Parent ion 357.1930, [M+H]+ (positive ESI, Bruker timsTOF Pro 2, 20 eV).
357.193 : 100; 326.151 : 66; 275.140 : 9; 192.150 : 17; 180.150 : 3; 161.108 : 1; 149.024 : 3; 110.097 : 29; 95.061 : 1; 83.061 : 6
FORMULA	C19H24N4O3
NAME	N-{[(2R,3S)-1-methyl-2-(1-methyl-1H-imidazol-5-yl)piperidin-3-yl]methyl}-1,3-dioxaindane-4-carboxamide
SMILES	C(NC(=O)c1cccc2c1OCO2)C1CCCN(C)C1c1cncn1C
